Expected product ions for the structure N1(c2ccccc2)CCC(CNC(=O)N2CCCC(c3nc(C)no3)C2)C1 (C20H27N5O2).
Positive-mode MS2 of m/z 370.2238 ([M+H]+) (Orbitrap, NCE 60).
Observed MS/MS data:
55.0540 10
67.0539 3
82.0648 5
83.0237 4
84.0804 5
104.0491 6
106.0648 17
118.0649 3
132.0804 15
139.0863 15
145.0881 5
158.0961 100
160.1118 36
168.1131 6
201.1022 2
203.1177 37
